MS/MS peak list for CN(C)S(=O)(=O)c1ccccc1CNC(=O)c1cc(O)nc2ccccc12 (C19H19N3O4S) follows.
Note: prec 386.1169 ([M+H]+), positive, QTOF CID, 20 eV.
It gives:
major [over 30%]: [172.040 341.060 386.118]
moderate [5 to 30%]: [198.059]
minor [up to 5%]: [116.050 144.045 171.056]
Collision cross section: 187.0
